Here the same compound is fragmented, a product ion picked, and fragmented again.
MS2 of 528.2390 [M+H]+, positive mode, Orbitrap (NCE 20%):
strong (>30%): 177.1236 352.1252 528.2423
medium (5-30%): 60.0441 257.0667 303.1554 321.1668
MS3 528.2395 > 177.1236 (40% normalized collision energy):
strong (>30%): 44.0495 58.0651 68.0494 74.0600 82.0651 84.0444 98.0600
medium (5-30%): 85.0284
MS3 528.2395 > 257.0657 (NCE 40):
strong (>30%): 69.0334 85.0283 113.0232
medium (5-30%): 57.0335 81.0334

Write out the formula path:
C20H38N3O13+ -(C13H21NO10)-> C7H17N2O3+
C20H38N3O13+ -(C9H25N3O6)-> C11H13O7+
1. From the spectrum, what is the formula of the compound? C20H37N3O13
2. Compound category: Organooxygen compounds / Carbohydrates and carbohydrate conjugates
3. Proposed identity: hygromycin b
4. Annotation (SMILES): CNC1CC(N)C(O)C(OC2OC(CO)C(O)C3OC4(OC(C(N)CO)C(O)C(O)C4O)OC23)C1O
